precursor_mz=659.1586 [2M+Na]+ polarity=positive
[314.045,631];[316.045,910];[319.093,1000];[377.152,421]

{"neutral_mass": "318.0850", "formula": "C13H16F2N2O3S", "instrument": "Bruker timsTOF Pro 2", "collision_energy": "20 eV", "ccs": "235.6"}
